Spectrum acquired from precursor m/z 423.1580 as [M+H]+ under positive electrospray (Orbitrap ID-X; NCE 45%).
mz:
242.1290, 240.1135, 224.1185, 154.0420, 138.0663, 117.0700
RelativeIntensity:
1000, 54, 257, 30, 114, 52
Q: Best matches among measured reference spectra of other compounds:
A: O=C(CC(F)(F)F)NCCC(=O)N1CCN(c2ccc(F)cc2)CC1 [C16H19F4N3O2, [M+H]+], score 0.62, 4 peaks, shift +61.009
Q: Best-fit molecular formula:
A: C23H23ClN4O2
Q: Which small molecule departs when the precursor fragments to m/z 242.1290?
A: C9H8ClNO
Q: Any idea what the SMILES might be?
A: Cc1ccc(NC(=O)COc2cc(C)nc(N3CCc4ccccc4C3)n2)c(Cl)c1
